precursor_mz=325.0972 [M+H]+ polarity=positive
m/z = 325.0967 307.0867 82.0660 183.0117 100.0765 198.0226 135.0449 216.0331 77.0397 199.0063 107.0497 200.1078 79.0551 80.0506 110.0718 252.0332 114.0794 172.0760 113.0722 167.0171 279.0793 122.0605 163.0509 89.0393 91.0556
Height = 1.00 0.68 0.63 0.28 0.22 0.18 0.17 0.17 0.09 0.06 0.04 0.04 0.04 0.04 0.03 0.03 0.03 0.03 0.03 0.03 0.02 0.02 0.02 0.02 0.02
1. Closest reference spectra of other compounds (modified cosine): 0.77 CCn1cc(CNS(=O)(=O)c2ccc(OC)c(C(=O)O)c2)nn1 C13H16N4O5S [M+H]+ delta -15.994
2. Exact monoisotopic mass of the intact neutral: 324.0892
3. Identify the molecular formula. C13H16N4O4S
4. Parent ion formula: C13H17N4O4S+
5. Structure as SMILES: CCn1cc(CNS(=O)(=O)c2cc(C)cc(C(=O)O)c2)nn1
6. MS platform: Bruker timsTOF Pro 2
7. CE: stepped 20/40/60 eV
8. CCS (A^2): 178.1
